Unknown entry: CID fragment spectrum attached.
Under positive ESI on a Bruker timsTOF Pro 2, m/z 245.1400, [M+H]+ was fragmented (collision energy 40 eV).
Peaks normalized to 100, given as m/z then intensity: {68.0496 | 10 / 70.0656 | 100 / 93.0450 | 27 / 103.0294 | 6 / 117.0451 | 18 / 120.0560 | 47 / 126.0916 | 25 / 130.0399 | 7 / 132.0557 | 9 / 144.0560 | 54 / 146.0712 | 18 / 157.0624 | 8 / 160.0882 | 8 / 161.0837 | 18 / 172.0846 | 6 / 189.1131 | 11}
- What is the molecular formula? C13H16N4O
- Assigned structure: CCC(=O)N1CCC(Nc2ccc(C#N)nc2)C1
